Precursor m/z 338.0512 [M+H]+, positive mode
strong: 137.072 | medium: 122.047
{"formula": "C14H16BrN3O2", "smiles": "COc1ccc(Br)c(NC(=O)c2cc(C(C)C)[nH]n2)c1", "instrument": "Bruker timsTOF Pro 2", "collision_energy": "40 eV", "ccs": "170.0"}
